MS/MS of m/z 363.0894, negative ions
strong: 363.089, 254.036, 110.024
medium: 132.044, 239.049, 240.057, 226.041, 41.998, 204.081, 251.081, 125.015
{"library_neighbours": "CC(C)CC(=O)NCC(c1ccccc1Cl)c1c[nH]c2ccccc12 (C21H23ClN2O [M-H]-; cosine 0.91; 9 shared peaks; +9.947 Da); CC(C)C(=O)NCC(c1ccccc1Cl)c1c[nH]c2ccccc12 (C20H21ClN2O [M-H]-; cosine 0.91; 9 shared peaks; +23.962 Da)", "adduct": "[M-H]-", "neutral_mass": "364.0979", "formula": "C21H17ClN2O2", "fragments": "251.081 C15H11N2O2-, 240.057 C15H11ClN-, 204.081 C15H10N-, 110.024 C5H4NO2-, 41.998 CNO-", "diagnostic_ions": "41.998 = cyanate", "smiles": "O=C(NCC(c1ccccc1Cl)c1c[nH]c2ccccc12)c1ccco1", "instrument": "Orbitrap ID-X", "collision_energy": "NCE 20%"}
